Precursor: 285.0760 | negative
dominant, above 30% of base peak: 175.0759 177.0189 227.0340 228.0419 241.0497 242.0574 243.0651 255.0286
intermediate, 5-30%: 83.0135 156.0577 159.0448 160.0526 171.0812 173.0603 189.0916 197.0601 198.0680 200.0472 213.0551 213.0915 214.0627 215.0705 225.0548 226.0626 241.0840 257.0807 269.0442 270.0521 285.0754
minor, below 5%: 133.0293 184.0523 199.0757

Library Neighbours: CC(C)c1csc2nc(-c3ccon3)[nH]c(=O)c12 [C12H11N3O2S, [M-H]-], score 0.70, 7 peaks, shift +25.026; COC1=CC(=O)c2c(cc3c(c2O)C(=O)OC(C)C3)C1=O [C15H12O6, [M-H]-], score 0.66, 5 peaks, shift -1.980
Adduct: [M-H]-
Candidate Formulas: C9H17ClF2N4S (+0.8 ppm), C14H16F2O2S (-2.2 ppm), C16H14O5 (-3.0 ppm), C6H16Cl2N8O (+3.0 ppm), C7H13F3N6OS (+3.2 ppm); 20 CHNOPSFCl formulas within 5 ppm
Formula: C16H14O5
Class: Neoflavans
Np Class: Shikimates and Phenylpropanoids / Flavonoids / Neoflavonoids
Smiles: COc1ccc(C2CC(=O)Oc3cc(O)cc(O)c32)cc1
Name: (4R)-5,7-dihydroxy-4-(4-methoxyphenyl)-3,4-dihydro-2H-1-benzopyran-2-one
Instrument: Orbitrap ID-X
Collision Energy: NCE 45
